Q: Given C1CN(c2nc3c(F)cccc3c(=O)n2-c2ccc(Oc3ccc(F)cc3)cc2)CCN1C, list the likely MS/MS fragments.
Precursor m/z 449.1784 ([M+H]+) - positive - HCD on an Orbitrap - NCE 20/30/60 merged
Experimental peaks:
392.1217,100 [C22H16F2N3O2+]
84.0805,99 [C5H10N+]
449.1798,69 [C25H23F2N4O2+]
238.0543,43
281.0968,26
164.0508,24
163.0664,17
280.0892,15
189.0462,14 [C10H6FN2O+]
206.0726,12 [C10H9FN3O+]
111.0240,12 [C6H4FO+]
58.0650,11 [C3H8N+]
266.0732,10
163.0300,9 [C8H4FN2O+]
42.0338,8 [C2H4N+]
